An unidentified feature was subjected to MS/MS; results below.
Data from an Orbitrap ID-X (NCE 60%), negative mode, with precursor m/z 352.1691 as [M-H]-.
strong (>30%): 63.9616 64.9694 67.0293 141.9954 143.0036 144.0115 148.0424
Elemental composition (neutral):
C17H27N3O3S
Structural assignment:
Cn1cc(S(=O)(=O)N2CCCCC2)cc1C(=O)NC1CCCCC1
